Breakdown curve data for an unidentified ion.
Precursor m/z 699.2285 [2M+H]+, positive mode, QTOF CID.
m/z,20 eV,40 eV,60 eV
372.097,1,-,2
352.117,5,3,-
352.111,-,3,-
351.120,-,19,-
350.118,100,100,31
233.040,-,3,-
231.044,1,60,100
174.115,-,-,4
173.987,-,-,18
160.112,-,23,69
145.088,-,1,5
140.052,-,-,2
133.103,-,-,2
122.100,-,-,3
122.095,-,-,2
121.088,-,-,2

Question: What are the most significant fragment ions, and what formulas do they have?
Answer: 173.987 C5H4NO4S+; 160.112 C11H14N+
Question: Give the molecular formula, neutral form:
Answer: C16H19N3O4S
Question: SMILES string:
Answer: CC1CN(C)c2ccccc2CN1C(=O)c1ccc(S(N)(=O)=O)o1
